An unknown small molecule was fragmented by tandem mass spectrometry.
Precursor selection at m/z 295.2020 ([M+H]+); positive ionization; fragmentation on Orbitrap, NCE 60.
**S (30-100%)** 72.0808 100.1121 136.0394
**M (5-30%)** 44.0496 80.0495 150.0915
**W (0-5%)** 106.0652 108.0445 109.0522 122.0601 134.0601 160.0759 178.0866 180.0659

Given [M+H]+, one obtains M = 295.2020 - 1.0073 = 294.1947 Da.
Filtering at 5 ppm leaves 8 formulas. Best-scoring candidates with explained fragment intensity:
C9H26N8OS -1.0 ppm, 51%
C16H26N2O3 +1.3 ppm, 99%
C14H28F2N2S +2.0 ppm, 50%
C11H27ClN6O +4.2 ppm, 51%
Taking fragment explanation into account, C16H26N2O3 ranks highest (+1.3 ppm; RDBE 5).
Which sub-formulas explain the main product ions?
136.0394 C7H6NO2+, loss of C9H21NO
100.1121 C6H14N+, loss of C10H13NO3
80.0495 C5H6N+, loss of C11H21NO3
72.0808 C4H10N+, loss of C12H17NO3
44.0496 C2H6N+, loss of C14H21NO3
Top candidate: Propoxycaine, C16H26N2O3, SMILES CCCOc1cc(N)ccc1C(=O)OCCN(CC)CC
Assign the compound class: Benzoic acids and derivatives
